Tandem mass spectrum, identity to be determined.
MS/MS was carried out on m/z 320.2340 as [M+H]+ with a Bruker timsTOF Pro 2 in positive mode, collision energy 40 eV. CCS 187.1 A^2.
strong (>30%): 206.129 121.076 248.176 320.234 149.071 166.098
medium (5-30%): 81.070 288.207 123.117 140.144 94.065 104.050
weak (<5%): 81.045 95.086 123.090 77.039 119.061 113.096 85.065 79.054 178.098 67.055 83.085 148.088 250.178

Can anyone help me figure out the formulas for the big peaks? 248.176 C14H22N3O+, 206.129 C11H16N3O+, 166.098 C8H12N3O+, 149.071 C8H9N2O+, 121.076 C7H9N2+. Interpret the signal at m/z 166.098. C8H12N3O+. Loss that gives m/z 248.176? C4H8O. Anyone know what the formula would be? C18H29N3O2. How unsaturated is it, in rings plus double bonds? 6. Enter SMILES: CCC1(CC)C(NC(=O)C2CCn3cncc3C2)C(C)C1OC. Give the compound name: N-(2,2-diethyl-3-methoxy-4-methylcyclobutyl)-5H,6H,7H,8H-imidazo[1,5-a]pyridine-7-carboxamide.
